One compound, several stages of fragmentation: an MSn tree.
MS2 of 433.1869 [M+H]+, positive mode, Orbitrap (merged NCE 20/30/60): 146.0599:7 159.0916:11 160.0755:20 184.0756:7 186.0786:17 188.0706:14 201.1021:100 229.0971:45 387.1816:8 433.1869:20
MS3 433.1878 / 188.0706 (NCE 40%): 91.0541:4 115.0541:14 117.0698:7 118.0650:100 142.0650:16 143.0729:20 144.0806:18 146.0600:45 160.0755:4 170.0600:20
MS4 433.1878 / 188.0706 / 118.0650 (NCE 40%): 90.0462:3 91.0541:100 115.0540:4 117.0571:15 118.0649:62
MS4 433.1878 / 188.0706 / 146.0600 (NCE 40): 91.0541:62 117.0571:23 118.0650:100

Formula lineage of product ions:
C24H25N4O4+, minus C13H15N3O2 gives C11H10NO2+, minus C3H2O2 gives C8H8N+
C24H25N4O4+, minus C13H15N3O2 gives C11H10NO2+, minus C2H2O gives C9H8NO+
Anyone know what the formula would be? C24H24N4O4
Assign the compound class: Organic acids and derivatives > Carboxylic acids and derivatives
Give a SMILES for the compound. COc1ccc(-c2n[nH]c(C)c2CC(=O)NC(Cc2c[nH]c3ccccc23)C(=O)O)cc1
What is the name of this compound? (2S)-3-(1H-Indol-3-YL)-2-((2-(3-(4-methoxyphenyl)-5-methyl-1H-pyrazol-4-YL)acetyl)amino)propanoic acid
